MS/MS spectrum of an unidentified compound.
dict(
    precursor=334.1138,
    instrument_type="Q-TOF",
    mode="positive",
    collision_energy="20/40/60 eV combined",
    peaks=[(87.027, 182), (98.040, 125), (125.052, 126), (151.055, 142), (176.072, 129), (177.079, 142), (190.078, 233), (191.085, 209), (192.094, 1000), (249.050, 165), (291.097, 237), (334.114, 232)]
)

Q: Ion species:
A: [M+H]+
Q: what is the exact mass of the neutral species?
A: 333.1060
Q: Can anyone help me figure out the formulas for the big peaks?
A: 87.027 C4H7S+
Q: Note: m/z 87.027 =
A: C4H7S+
Q: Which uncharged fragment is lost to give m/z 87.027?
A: C11H10FN5O
Q: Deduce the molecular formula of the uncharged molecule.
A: C15H16FN5OS
Q: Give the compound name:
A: N-[5-(5-cyclopropyl-1H-1,2,3,4-tetrazol-1-yl)-2-fluorophenyl]-2-(prop-2-en-1-ylsulfanyl)acetamide
Q: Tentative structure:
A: C=CCSCC(=O)Nc1cc(-n2nnnc2C2CC2)ccc1F
